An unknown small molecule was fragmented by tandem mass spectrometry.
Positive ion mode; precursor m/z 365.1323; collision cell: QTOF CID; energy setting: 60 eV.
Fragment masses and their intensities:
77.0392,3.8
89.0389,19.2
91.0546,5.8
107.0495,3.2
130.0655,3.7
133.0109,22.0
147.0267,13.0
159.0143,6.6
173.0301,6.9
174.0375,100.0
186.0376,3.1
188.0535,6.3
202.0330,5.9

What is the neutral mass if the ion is [M+H]+? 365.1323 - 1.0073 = 364.1250 Da.
Accurate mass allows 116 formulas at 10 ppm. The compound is C21H20N2O2S (+1.3 ppm, 13 rings plus double bonds).
What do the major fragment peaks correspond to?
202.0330 C11H8NOS+, loss of C10H13NO
174.0375 C10H8NS+, loss of C11H13NO2
173.0301 C10H7NS+, loss of C11H14NO2
159.0143 C9H5NS+, loss of C12H16NO2
91.0546 C7H7+, loss of C14H14N2O2S
89.0389 C7H5+, loss of C14H16N2O2S
77.0392 C6H5+, loss of C15H16N2O2S; phenyl
The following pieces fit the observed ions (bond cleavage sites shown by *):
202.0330 *C(=O)c1cccc(-c2csc(C)n2)c1
174.0375 *c1cccc(-c2csc(C)n2)c1
173.0301 *c1cccc(-c2csc(C)n2)c1
159.0143 *c1cccc(-c2csc(*)n2)c1
Our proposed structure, Cc1nc(-c2cccc(C(=O)N3CC(COc4ccccc4)C3)c2)cs1, matches the formula C21H20N2O2S.
